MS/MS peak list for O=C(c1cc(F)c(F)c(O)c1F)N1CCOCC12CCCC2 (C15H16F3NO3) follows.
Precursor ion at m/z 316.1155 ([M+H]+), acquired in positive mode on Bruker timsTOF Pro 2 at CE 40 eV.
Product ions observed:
| m/z | rel. int. |
|---|---|
| 79.055 | 3 |
| 81.070 | 7 |
| 119.011 | 6 |
| 147.006 | 7 |
| 174.018 | 6 |
| 175.001 | 100 |
| 218.044 | 14 |
| 219.029 | 3 |
